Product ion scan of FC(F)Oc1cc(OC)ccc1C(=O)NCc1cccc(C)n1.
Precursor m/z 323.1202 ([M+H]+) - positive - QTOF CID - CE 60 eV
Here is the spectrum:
ProductMz, rel_int %, ion
74.0153, 3, C6H2+
75.0233, 10, C6H3+
77.0386, 42, C6H5+
79.0544, 4, C6H7+
81.0137, 4, 
82.0215, 15, 
95.0294, 82, 
97.0451, 17, 
106.0652, 3, C7H8N+
110.0165, 100, 
123.0382, 2, 
125.0401, 7, C7H6FO+
138.0112, 9, C7H3FO2+
151.0393, 11, C8H7O3+
153.0350, 80, C8H6FO2+
201.0357, 2, C9H7F2O3+
CCS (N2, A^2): 171.7
